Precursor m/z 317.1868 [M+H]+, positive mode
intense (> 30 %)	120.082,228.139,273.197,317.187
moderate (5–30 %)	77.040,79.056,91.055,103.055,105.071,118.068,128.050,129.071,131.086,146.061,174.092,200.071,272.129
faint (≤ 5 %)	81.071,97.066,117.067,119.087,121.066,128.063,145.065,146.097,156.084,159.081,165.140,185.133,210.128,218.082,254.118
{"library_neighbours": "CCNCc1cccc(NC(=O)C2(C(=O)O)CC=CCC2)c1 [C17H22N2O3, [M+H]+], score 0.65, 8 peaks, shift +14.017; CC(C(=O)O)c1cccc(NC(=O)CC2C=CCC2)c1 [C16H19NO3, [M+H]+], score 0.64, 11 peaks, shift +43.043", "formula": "C18H24N2O3", "fragments": "273.197 C17H25N2O+, 228.139 C15H18NO+, 120.082 C8H10N+", "diagnostic_ions": "77.040 = phenyl", "groups": "carboxylic acid, amide, tertiary amine, benzene ring", "smiles": "CN(C)CCc1ccc(NC(=O)C2(C(=O)O)CC=CCC2)cc1", "instrument": "Bruker timsTOF Pro 2", "collision_energy": "stepped 20/40/60 eV", "ccs": "185.0"}
